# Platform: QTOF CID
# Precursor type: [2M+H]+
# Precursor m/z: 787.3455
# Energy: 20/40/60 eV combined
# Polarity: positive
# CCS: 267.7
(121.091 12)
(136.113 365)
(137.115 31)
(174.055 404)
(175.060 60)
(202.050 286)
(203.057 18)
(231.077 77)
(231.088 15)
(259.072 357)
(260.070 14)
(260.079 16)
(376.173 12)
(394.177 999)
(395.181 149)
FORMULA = C22H23N3O4
FRAGMENTS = 394.177 C22H24N3O4+, 259.072 C13H11N2O4+, 231.077 C12H11N2O3+, 202.050 C11H8NO3+, 174.055 C10H8NO2+, 136.113 C9H14N+
NAME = 2-(1,3-dioxo-2,3-dihydro-1H-isoindol-2-yl)-N-{[(2,4,6-trimethylphenyl)carbamoyl]methyl}propanamide
SMILES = N(C(=O)CNC(=O)C(C)N1C(=O)c2ccccc2C1=O)c1c(C)cc(C)cc1C
